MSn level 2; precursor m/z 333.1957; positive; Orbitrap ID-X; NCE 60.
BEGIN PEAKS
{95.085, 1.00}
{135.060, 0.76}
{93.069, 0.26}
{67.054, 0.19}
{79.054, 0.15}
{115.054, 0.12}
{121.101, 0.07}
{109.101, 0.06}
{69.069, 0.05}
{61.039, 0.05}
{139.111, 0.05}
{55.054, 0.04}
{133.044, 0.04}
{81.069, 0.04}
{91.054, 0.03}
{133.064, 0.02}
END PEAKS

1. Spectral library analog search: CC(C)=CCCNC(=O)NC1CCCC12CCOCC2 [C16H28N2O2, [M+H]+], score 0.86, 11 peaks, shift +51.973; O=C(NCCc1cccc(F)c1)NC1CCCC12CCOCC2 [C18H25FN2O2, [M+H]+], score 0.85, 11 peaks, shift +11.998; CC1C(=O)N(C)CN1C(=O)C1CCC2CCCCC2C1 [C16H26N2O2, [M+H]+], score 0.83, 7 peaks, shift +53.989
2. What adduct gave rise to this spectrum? [M+H]+
3. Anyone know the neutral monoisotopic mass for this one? 332.1900
4. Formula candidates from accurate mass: C12H22F2N8O (-0.1 ppm), C14H28N4O3S (+0.6 ppm), C19H25FN2O2 (-4.8 ppm); 11 CHNOPSFCl formulas within 5 ppm
5. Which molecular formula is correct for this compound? C19H25FN2O2
6. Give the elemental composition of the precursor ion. C19H26FN2O2+
7. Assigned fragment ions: 135.060 C9H8F+, 95.085 C7H11+, 93.069 C7H9+
8. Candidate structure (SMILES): O=C(NC1CCc2c(F)cccc21)NC1CCCC12CCOCC2
